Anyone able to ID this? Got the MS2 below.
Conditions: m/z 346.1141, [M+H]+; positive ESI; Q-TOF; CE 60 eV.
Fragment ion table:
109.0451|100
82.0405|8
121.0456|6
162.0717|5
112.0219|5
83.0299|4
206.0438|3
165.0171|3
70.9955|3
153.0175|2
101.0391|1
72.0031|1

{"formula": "C16H16FN5OS", "smiles": "Cc1nc(Cc2ccc(F)cc2)sc1C(=O)N(C)Cc1nnc[nH]1"}
